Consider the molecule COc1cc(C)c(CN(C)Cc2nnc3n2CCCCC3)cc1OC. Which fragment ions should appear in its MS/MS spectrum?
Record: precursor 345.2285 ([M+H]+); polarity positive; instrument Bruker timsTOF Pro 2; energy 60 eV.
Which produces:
strong (>30%): 121.065 [C8H9O+] 165.091 [C10H13O2+]
medium (5-30%): 79.054 91.054 [C7H7+] 104.062 [C8H8+] 105.070 [C8H9+] 107.049 [C7H7O+] 120.057 [C6H6N3+] 149.060 [C9H9O2+] 150.067
Ion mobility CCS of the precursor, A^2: 175.8
